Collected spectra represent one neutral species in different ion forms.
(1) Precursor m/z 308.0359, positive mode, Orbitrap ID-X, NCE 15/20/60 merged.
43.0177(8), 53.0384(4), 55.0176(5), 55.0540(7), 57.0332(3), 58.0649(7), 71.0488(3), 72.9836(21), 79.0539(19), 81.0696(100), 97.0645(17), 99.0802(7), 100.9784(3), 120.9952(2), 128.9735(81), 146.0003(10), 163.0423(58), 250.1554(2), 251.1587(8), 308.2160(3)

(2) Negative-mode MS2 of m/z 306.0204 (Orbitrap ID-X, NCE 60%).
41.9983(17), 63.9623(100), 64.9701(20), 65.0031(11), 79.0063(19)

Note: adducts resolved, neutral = 307.0286 from 308.0359 as [M+H]+, 307.0277 from 306.0204 as [M-H]-.
Question: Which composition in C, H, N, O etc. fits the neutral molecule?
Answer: C11H14ClNO5S
Question: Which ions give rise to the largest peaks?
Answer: from the [M-H]- precursor, 79.0063 C4HNO-, 65.0031 C4HO-, 64.9701 HO2S-, 63.9623 O2S-, 41.9983 CNO-
Question: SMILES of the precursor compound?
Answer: O=C(NS(=O)(=O)CC1CCCCO1)c1ccc(Cl)o1
